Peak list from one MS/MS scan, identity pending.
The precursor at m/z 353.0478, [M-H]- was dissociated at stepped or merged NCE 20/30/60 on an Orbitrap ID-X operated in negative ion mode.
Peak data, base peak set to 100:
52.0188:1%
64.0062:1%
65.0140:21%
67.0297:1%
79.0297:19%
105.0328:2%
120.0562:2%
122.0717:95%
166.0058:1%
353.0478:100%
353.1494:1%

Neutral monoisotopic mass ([M-H]-): 353.0478 + 1.0073 = 354.0551 Da
Accurate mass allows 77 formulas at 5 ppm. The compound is C14H15ClN4O3S (-0.7 ppm, 9 rings plus double bonds).
Product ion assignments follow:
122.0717 C6H8N3-, loss of C8H6ClNO3S
79.0297 C4H3N2-, loss of C10H11ClN2O3S
65.0140 C3HN2-, loss of C11H13ClN2O3S
Answer: C14H15ClN4O3S, Cc1ccc(Cl)cc1NC(=O)c1cc2n(n1)CCN(C)S2(=O)=O
